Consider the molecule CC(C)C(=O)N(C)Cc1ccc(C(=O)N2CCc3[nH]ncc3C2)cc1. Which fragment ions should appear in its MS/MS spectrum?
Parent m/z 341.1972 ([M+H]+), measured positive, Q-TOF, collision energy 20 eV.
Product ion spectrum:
133.066 , 35 / 154.124 , 16 / 178.102 , 14 / 218.117 , 100 / 219.183 , 3 / 271.156 , 12 / 323.185 , 58 / 341.199 , 18
Ion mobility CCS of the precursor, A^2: 192.7
